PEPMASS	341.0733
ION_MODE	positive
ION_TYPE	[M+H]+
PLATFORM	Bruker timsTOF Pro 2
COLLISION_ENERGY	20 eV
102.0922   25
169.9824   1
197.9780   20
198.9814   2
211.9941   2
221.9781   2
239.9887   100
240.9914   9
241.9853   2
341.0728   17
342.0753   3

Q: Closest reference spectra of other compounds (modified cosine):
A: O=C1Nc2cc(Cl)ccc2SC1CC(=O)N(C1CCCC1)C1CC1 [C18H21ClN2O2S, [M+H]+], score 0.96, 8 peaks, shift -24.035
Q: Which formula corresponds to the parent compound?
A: C15H17ClN2O3S
Q: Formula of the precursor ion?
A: C15H18ClN2O3S+
Q: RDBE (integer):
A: 8
Q: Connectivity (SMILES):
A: C(C(=O)N1CCOCC1C)C1Sc2ccc(Cl)cc2NC1=O
